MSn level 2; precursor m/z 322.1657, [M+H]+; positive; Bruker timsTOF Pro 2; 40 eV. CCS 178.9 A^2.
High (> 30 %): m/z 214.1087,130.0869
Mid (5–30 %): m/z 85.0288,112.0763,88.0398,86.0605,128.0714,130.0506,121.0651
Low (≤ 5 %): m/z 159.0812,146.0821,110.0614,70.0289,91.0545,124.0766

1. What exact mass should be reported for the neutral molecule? 321.1576
2. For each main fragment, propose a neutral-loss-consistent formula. 214.1087 C10H16NO4+, 130.0869 C6H12NO2+, 112.0763 C6H10NO+, 88.0398 C3H6NO2+, 85.0288 C4H5O2+
3. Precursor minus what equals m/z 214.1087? C7H8O
4. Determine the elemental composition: C17H23NO5
5. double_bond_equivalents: 7
6. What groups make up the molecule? carboxylic acid, amide, benzene ring, morpholine
7. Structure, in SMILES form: Cc1ccccc1OCCCC(=O)N1CCOC(CC(=O)O)C1
